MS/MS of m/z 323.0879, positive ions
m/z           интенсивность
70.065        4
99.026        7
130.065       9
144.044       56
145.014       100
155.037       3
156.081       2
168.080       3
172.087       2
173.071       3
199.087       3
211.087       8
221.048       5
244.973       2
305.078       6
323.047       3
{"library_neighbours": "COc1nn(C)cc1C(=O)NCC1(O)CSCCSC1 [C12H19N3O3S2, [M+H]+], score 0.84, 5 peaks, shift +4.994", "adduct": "[M+H]+", "formula": "C15H18N2O2S2", "precursor_ion": "C15H19N2O2S2+", "fragments": "305.078 C15H17N2OS2+; 211.087 C13H11N2O+; 145.014 C6H9S2+; 144.044 C9H6NO+; 99.026 C5H7S+", "groups": "amide, alcohol, thioether, benzene ring, indole", "smiles": "O=C(NCC1(O)CSCCSC1)c1cc2ccccc2[nH]1", "instrument": "Orbitrap ID-X", "collision_energy": "NCE 30"}
